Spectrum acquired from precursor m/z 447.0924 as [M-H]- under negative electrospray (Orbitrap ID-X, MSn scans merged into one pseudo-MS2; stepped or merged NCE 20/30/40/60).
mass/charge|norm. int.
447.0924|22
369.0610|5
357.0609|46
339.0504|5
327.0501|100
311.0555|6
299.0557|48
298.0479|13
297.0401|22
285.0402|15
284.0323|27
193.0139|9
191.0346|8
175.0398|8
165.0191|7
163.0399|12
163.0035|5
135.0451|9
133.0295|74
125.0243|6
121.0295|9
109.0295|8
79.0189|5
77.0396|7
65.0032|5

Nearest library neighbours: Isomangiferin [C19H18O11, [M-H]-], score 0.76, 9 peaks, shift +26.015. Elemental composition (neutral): C21H20O11. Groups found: phenol, alcohol, benzene ring. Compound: Orientin. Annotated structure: O=c1cc(-c2ccc(O)c(O)c2)oc2c(C3OC(CO)C(O)C(O)C3O)c(O)cc(O)c12.
